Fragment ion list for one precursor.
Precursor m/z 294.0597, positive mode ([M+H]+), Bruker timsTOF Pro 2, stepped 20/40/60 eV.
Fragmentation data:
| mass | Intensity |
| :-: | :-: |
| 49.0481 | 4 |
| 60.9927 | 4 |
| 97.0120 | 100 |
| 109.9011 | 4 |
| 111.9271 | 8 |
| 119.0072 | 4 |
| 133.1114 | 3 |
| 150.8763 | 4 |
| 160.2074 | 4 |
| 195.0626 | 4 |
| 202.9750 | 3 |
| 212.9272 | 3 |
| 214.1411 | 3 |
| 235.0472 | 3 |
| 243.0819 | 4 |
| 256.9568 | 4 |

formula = C14H12FNO3S
smiles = O=C(CCc1cccs1)Nc1ccc(F)c(C(=O)O)c1
